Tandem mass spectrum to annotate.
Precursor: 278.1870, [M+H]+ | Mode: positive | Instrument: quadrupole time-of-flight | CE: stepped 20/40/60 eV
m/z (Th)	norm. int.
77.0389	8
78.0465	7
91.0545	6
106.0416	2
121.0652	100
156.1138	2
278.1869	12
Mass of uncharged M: 277.1790. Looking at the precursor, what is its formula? C15H24N3O2+. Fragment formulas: 121.0652 C8H9O+, 78.0465 C6H6+, 77.0389 C6H5+. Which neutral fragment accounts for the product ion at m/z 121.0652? C7H15N3O. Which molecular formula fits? C15H23N3O2. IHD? 6. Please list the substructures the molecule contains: amide, methoxy, tertiary amine, benzene ring. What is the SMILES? COc1ccc(CN2CCCN(CC(N)=O)CC2)cc1.
